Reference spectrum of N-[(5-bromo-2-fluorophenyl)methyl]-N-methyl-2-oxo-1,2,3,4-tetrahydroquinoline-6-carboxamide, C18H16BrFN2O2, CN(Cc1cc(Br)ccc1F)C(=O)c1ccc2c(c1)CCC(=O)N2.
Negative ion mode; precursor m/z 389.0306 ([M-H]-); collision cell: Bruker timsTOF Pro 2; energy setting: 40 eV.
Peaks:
TALL [over 30%]: 145.053 [C9H7NO-] / 201.067 [C11H9N2O2-] / 389.031 [C18H15BrFN2O2-]
MEDIUM [5 to 30%]: 78.919 [Br-] / 159.069 [C10H9NO-] / 173.048 [C10H7NO2-] / 185.072 [C11H9N2O-] / 328.000 [C16H11BrNO2-] / 339.998 [C17H11BrNO2-] / 341.029 [C17H14BrN2O-] / 353.998 / 369.023 [C18H14BrN2O2-]
SHORT [up to 5%]: 144.046 [C9H6NO-] / 202.075 [C11H10N2O2-] / 289.099 [C18H13N2O2-] / 312.004
